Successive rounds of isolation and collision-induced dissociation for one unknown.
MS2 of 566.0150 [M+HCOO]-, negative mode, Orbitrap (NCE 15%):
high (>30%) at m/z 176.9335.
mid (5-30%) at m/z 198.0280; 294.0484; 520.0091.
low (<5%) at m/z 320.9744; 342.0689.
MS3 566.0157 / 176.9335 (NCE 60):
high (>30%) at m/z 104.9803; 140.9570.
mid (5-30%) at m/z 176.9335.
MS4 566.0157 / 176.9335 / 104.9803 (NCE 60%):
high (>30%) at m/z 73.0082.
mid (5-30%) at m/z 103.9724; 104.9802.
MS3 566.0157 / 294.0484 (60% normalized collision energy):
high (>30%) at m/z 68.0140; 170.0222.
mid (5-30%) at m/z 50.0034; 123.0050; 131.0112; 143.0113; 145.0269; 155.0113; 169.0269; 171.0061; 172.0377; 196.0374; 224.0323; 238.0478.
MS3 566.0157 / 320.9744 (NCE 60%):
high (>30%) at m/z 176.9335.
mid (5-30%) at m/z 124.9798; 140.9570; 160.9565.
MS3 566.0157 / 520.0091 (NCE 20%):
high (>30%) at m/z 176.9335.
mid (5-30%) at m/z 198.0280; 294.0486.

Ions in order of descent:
C21H17Cl2F3N3O6S-, minus C15H14F3N3O6 gives C6H3Cl2S-, minus Cl2H2 gives C6HS-
C21H17Cl2F3N3O6S-, minus CH2O2 gives C20H15Cl2F3N3O4S-
1. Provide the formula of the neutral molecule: C20H16Cl2F3N3O4S
2. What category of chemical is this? Organoheterocyclic compounds > Azoles > Triazoles
3. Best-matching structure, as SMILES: OCC1OC(Sc2ccc(Cl)c(Cl)c2)C(O)C(n2cc(-c3cc(F)c(F)c(F)c3)nn2)C1O
